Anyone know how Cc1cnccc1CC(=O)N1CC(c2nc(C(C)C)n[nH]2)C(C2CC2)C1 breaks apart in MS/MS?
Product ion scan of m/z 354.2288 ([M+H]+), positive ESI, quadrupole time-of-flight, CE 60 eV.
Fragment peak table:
77.039  11 | 79.055  7 | 106.066  17 | 112.088  7 | 125.096  14 | 134.061  100 | 138.103  12 | 150.104  15 | 162.103  8 | 188.119  9 | 190.135  11 | 192.150  15
Collision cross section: 200.2
